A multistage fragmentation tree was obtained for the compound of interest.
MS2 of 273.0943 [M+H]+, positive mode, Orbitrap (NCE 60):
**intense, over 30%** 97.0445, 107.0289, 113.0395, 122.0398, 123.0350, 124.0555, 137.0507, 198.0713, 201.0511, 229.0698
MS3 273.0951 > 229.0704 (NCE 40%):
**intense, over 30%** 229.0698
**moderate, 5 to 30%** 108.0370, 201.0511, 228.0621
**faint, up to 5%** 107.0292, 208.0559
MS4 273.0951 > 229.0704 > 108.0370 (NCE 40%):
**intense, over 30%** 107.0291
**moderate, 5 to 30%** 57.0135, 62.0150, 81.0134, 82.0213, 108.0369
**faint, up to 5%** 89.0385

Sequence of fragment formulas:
C14H11F2N4+ -(H2N3)-> C14H9F2N+
{"formula": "C14H10F2N4", "smiles": "c1(-c2ccc(F)cc2)nnn(-c2ccccc2F)c1N", "name": "1-(2-fluorophenyl)-4-(4-fluorophenyl)-1H-1,2,3-triazol-5-amine"}
